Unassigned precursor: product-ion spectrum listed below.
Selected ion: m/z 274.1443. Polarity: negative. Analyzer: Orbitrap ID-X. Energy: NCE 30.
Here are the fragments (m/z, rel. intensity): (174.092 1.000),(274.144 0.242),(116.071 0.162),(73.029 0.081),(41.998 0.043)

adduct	[M-H]-
neutral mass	275.1521
precursor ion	C16H20NO3-
fragments	174.092 C11H12NO-; 116.071 C5H10NO2-; 73.029 C3H5O2-; 41.998 CNO-
diagnostic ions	41.998 = cyanate
formula	C16H21NO3
rdbe	7
groups	carboxylic acid; amide; benzene ring
smiles	CC(NC(=O)C1CCc2ccccc2C1)C(C)C(=O)O
